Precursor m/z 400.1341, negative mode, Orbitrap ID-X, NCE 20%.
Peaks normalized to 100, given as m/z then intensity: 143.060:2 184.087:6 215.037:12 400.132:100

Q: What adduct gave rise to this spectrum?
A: [M-H]-
Q: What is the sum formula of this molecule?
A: C20H23N3O4S
Q: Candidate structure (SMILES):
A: COc1cc(S(=O)(=O)NC(C)c2ccc(-n3ccnc3)cc2)c(OC)cc1C
